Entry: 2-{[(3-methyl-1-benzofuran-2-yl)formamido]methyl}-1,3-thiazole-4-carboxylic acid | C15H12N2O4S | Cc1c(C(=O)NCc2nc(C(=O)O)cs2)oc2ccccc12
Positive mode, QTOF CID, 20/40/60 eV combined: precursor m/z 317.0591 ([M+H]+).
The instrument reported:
ProductMz	317.059	299.049	185.002	166.991	159.045	141.997	131.049	115.055	103.055	77.039
Abundance	10	14	2	3	100	4	3	3	23	9
